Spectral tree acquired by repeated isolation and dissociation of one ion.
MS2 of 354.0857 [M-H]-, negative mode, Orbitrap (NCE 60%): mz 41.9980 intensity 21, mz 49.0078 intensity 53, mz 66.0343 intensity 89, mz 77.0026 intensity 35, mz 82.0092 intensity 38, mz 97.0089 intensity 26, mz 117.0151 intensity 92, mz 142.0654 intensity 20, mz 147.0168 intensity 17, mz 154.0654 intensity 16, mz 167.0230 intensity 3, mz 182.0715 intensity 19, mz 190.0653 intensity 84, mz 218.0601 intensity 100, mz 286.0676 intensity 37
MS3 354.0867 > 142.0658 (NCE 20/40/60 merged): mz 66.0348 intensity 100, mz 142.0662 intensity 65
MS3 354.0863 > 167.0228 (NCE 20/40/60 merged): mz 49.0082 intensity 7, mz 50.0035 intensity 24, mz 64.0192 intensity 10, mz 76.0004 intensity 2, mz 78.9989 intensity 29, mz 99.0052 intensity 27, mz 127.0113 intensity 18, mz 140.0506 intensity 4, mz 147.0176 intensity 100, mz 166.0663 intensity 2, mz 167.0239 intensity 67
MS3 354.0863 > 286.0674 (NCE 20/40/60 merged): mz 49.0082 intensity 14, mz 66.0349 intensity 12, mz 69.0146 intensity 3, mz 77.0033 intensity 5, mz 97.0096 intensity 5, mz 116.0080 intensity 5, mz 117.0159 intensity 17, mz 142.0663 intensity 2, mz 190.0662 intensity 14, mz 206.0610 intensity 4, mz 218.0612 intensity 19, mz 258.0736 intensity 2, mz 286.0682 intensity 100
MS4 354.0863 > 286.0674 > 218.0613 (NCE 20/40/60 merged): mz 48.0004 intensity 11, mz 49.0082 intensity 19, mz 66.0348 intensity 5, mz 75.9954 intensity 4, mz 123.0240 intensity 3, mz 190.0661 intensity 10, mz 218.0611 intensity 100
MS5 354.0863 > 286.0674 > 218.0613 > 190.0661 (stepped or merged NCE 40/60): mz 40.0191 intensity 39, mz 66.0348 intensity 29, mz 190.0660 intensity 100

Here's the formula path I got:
C16H12F4N3O2- -(C6H4F4N2O2)-> C10H8N-
C16H12F4N3O2- -(C11H9NO2)-> C5H3F4N2-
Assigned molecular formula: C16H13F4N3O2. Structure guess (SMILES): O=C(c1ccccc1-n1cccc1)N1N=C(C(F)F)CC1(O)C(F)F.
